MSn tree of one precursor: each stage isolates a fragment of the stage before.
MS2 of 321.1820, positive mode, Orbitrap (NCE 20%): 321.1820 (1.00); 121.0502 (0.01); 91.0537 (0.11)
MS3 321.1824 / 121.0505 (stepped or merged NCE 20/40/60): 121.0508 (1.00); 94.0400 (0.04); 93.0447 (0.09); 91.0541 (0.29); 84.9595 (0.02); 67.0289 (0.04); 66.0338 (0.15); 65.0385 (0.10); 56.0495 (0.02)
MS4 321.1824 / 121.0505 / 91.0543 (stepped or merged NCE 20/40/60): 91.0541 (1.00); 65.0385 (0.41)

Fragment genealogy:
C18H21N6+, minus C13H16N2 gives C5H5N4+
ADDUCT	[M+H]+
FORMULA	C18H20N6
SMILES	c1ccc(CN2CC3CN(c4ncnc5[nH]ncc45)CC3C2)cc1
